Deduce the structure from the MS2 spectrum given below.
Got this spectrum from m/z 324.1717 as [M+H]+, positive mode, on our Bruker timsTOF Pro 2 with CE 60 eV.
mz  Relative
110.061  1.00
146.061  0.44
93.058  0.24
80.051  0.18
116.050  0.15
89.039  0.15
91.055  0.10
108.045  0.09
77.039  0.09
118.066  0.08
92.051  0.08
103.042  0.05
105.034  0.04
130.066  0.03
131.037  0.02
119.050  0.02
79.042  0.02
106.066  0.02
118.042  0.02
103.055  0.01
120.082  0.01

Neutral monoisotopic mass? 323.1634
Ion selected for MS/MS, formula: C19H22N3O2+
The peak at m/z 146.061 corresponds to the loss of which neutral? C10H14N2O
Which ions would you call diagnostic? 91.055 = benzyl/tropylium; 77.039 = phenyl
Which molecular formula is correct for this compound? C19H21N3O2
Predicted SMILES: COc1cc(CN(C)C2CCOC2c2cccnc2)ccc1C#N
Compound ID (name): 2-methoxy-4-({methyl[(2R,3S)-2-(pyridin-3-yl)oxolan-3-yl]amino}methyl)benzonitrile
